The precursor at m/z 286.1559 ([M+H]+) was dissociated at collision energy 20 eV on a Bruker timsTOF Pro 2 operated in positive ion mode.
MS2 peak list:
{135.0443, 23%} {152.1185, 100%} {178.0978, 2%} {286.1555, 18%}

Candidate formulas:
C7H21FN7O2P (+2.8 ppm), C16H19N3O2 (+3.1 ppm), C11H20ClN7 (+6.1 ppm), C9H16FN9O (+8.6 ppm); 20 CHNOPSFCl formulas within 10 ppm
Identify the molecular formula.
C16H19N3O2
Calc. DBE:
9
Report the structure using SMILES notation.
C1CC(c2ccn[nH]2)CN(C(=O)c2ccc(C)cc2O)C1
